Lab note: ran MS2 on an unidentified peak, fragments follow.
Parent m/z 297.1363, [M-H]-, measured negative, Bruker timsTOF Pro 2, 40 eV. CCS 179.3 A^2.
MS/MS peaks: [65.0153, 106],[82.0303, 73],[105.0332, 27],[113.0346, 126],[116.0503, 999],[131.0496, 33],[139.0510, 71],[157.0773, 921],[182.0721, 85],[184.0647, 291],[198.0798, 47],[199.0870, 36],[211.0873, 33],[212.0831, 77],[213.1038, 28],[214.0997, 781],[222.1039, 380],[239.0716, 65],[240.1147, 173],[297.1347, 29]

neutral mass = 298.1430
precursor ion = C16H17N4O2-
fragments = 222.1039 C14H12N3-, 214.0997 C12H12N3O-, 157.0773 C10H9N2-
formula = C16H18N4O2
rdbe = 10
groups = amide, lactam, benzene ring, piperazine, pyrazole
smiles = CN1CCN(C(=O)c2cc(Cc3ccccc3)n[nH]2)CC1=O
